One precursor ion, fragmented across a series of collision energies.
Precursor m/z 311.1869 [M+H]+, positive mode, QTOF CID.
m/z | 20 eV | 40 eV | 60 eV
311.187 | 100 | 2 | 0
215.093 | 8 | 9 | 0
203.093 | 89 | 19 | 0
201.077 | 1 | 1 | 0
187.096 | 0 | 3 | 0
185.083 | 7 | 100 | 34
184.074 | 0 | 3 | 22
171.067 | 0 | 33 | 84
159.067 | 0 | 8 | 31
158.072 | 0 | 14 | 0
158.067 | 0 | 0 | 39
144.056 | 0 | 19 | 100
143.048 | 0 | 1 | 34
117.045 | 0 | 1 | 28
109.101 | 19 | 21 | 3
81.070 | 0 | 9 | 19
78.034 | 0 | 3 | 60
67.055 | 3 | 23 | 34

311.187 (C18H23N4O+) rules the low-energy spectrum, and 144.056 (C8H6N3+) rules the high-energy one.
Major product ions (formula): 203.093 C10H11N4O+; 185.083 C10H9N4+; 171.067 C9H7N4+; 159.067 C8H7N4+; 158.072 C9H8N3+; 144.056 C8H6N3+; 117.045 C7H5N2+; 109.101 C8H13+. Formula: C18H22N4O. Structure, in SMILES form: N#Cc1c(N2CCOC3(CCCCCC3)C2)nc2ccccn12.
